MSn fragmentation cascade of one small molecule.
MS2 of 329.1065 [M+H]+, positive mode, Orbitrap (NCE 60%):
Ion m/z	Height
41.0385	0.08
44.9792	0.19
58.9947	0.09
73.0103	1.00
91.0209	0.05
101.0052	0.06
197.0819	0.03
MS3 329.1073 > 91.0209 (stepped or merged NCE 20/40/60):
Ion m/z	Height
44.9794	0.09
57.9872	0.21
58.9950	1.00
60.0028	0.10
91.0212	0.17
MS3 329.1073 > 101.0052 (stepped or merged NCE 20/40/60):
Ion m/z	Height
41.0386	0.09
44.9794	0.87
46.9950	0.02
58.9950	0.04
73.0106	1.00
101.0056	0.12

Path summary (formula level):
C16H17N4O2S+ -(C13H10N4O)-> C3H7OS+
C16H17N4O2S+ -(C12H12N4O)-> C4H5OS+
Question: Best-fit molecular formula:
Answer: C16H16N4O2S
Question: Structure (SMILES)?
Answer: COC(=O)CC(C)Sc1ccc2nnc(-c3ccccc3)n2n1
